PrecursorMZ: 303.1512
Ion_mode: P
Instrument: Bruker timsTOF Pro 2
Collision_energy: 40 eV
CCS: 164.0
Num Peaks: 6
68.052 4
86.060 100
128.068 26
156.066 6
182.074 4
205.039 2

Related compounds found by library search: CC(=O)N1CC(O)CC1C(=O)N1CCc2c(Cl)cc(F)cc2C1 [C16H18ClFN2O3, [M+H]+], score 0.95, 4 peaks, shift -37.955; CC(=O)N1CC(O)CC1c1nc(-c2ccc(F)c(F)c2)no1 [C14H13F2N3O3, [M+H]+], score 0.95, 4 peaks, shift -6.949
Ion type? [M+H]+
What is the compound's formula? C14H20F2N2O3
Structure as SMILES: C1(O)CC(C(=O)N2CCC3(C)C(C2)C3(F)F)N(C(C)=O)C1
